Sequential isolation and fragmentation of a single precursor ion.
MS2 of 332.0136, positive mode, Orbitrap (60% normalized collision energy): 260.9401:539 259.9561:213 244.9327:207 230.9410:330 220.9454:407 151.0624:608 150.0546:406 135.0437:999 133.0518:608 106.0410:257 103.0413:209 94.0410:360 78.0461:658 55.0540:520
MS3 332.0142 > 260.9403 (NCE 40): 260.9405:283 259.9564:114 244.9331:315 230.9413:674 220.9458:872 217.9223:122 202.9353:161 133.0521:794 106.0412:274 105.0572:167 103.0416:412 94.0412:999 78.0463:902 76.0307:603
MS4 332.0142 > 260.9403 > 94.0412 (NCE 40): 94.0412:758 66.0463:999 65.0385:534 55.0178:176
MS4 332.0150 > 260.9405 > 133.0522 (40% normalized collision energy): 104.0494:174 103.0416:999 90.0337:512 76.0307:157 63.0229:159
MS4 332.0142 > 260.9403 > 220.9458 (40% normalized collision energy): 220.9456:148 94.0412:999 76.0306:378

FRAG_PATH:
C12H15INO2+ -(C4H9N)-> C8H6IO2+ -(C2O)-> C6H6IO+
Question: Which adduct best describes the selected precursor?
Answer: [M+H]+
Question: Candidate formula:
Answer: C12H14INO2
Question: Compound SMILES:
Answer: COc1cccc(C2=NC(C)(C)CO2)c1I
